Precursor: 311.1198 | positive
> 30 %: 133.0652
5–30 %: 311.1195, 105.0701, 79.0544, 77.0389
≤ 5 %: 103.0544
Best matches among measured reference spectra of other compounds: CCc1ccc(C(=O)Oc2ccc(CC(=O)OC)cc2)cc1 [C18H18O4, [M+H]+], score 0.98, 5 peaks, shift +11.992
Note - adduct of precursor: [M+H]+
Possible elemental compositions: C12H23ClN2O3S (+2.4 ppm), C18H15FN2O2 (+2.5 ppm), C10H16F6N2O2 (+3.0 ppm), C14H21ClF2O3 (-7.1 ppm), C12H20ClFN2O4 (+9.5 ppm); 44 CHNOPSFCl formulas within 10 ppm
Predicted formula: C18H15FN2O2
The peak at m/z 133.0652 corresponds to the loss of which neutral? C9H7FN2O
SMILES: O=c1[nH]c(CCc2ccc3c(c2)CCO3)nc2cc(F)ccc12
Instrument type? Bruker timsTOF Pro 2
Energy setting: 20/40/60 eV combined
Collision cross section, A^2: 168.2
